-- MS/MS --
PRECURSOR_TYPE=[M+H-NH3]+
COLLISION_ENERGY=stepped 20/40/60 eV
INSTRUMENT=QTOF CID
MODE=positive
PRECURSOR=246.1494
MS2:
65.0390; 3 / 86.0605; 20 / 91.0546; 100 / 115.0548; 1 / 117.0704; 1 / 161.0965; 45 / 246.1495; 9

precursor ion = C15H20NO2+
fragments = 161.0965 C11H13O+; 91.0546 C7H7+; 86.0605 C4H8NO+
formula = C15H22N2O2
smiles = NCCCC(=O)NC(c1ccccc1)C1CCCO1
